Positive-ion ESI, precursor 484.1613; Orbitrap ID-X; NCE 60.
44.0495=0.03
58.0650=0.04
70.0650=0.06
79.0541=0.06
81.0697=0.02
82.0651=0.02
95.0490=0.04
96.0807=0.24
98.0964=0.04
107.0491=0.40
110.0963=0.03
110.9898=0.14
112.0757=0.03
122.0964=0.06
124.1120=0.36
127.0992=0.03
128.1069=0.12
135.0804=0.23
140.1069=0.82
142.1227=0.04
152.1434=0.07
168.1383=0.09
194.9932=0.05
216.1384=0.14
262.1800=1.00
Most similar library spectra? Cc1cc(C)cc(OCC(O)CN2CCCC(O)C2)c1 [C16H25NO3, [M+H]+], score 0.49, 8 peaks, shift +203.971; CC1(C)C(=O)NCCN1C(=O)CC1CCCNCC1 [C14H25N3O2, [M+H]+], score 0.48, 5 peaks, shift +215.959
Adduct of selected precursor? [M]+
What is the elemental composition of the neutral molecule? C26H30NO4S2+
Chemical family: Organoheterocyclic compounds / Quinuclidines
Best-matching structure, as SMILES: O=C(OC1C[N+]2(CCCOc3ccccc3)CCC1CC2)C(O)(c1cccs1)c1cccs1
What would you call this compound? Aclidinium
